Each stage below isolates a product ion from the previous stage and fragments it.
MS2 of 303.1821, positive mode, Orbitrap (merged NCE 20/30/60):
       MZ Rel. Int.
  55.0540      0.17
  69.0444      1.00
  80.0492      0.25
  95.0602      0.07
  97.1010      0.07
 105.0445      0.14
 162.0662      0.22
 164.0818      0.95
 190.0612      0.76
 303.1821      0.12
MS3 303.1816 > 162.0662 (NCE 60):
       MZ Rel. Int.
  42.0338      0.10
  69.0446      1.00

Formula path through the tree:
C16H23N4O2+ -(C8H15NO)-> C8H8N3O+
adduct	[M+H]+
formula	C16H22N4O2
smiles	Cc1nc(Cn2cccc2C(=O)NC2CCCCCC2)no1
name	N-cycloheptyl-1-[(5-methyl-1,2,4-oxadiazol-3-yl)methyl]-1H-pyrrole-2-carboxamide
